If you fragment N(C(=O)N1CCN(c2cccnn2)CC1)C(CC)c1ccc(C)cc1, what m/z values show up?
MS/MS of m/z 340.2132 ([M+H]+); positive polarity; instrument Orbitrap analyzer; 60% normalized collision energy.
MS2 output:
INTENSE [above 30% of base peak]: 105.0695 [C8H9+], 122.0709 [C6H8N3+]. MODERATE [5-30%]: 148.0866 [C8H10N3+], 165.1132 [C8H13N4+]. FAINT [below 5%]: 70.0648 [C4H8N+], 95.0600 [C5H7N2+], 96.0553 [C4H6N3+], 191.0925 [C9H11N4O+].
